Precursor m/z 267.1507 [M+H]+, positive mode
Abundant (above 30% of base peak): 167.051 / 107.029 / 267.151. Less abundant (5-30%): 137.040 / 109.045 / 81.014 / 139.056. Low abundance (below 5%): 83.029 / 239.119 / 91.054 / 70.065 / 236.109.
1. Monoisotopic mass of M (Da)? 266.1431
2. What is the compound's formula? C14H19FN2O2
3. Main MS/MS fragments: 167.051 C9H8FO2+, 137.040 C8H6FO+, 107.029 C7H4F+
4. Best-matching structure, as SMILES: COCc1cc(C(=O)N(C)C2CCNC2)ccc1F
5. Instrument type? Bruker timsTOF Pro 2
6. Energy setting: stepped 20/40/60 eV
7. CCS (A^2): 166.3
